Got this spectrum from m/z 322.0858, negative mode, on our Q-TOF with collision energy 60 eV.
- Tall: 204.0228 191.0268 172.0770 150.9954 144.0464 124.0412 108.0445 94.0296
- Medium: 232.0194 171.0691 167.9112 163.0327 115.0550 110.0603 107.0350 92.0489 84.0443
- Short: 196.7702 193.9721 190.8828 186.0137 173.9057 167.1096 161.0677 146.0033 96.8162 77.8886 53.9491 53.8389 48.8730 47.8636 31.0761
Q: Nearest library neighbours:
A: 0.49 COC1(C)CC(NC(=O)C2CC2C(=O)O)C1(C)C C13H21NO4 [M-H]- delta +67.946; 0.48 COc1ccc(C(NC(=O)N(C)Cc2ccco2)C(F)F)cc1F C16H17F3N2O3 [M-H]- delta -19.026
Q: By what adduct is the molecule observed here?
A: [M-H]-
Q: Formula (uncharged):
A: C16H18ClNO4
Q: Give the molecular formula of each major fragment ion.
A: 191.0268 C11H8ClO-; 108.0445 C6H6NO-; 94.0296 C5H4NO-
Q: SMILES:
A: O=C(O)C1(O)CCCN(C(=O)C2(c3cccc(Cl)c3)CC2)C1
